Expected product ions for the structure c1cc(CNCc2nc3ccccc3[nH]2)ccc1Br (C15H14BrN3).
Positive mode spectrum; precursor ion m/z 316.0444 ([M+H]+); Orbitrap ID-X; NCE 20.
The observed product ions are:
dominant, above 30% of base peak: 119.060; 131.060; 220.100; 316.044
intermediate, 5-30%: 168.965
minor, below 5%: 299.018
